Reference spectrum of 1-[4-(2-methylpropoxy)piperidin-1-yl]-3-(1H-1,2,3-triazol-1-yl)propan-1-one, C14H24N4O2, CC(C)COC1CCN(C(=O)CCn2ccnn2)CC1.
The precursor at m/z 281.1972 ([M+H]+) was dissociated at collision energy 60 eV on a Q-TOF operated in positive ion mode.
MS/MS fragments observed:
moz = [67.054, 68.049, 82.066, 84.045, 84.081, 95.072, 110.097, 128.109]
abundance = [16, 16, 24, 24, 100, 10, 21, 14]
ann = ["C5H7+", "C4H6N+", "C5H8N+", "C4H6NO+", "C5H10N+", "C6H9N+", "C7H12N+", "C7H14NO+"]
CCS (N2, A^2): 175.2
